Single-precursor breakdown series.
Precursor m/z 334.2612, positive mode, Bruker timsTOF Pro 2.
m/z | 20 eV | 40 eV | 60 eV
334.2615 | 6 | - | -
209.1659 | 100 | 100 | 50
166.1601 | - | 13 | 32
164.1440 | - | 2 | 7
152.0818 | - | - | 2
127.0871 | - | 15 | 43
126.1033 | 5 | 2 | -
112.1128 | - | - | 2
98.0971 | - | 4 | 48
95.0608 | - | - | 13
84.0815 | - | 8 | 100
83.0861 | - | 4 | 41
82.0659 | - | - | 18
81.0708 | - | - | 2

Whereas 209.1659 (C12H21N2O+) is the most intense fragment under gentle conditions, 84.0815 (C5H10N+) prevails under harsh ones.
- So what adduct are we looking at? [M+H]+
- Fragment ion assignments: 209.1659 C12H21N2O+, 166.1601 C11H20N+, 127.0871 C6H11N2O+, 98.0971 C6H12N+, 95.0608 C5H7N2+, 84.0815 C5H10N+, 83.0861 C6H11+, 82.0659 C5H8N+
- What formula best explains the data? C18H31N5O
- Any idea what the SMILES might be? CN(CCn1cccn1)C(=O)NC1CCN(CC2CCCC2)CC1
